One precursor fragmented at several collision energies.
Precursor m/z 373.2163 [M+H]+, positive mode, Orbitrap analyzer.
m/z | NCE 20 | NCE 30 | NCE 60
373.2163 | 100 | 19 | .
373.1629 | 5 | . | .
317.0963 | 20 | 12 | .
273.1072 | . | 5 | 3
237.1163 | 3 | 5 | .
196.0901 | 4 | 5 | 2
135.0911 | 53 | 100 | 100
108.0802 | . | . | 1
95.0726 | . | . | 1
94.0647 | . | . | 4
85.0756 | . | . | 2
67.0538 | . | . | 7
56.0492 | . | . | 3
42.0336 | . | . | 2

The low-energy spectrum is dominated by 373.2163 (C19H29N6S+), the high-energy spectrum by 135.0911 (C8H11N2+).
Formula:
C19H28N6S
Elucidated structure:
CSc1nc(C)c(C)c(N2CCN(Cc3c4c(nn3C)CCC4)CC2)n1
